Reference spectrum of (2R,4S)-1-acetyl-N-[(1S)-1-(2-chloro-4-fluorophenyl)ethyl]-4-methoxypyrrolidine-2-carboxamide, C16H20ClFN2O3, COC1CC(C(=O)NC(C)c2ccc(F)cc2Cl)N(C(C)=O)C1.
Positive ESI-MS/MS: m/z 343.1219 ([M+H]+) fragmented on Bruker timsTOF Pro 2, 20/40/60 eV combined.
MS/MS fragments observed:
dominant (over 30%):
170.0818 [C8H12NO3+] 157.0224 [C8H7ClF+] 142.0871 [C7H12NO2+] 100.0765 [C5H10NO+]
intermediate (5 to 30%):
137.0161 121.0455 [C8H6F+] 102.0467 [C8H6+] 101.0394 68.0506 [C4H6N+]
minor (up to 5%):
343.1218 [C16H21ClFN2O3+] 301.1121 [C14H19ClFN2O2+] 187.1083 [C8H15N2O3+]
CCS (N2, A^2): 176.9
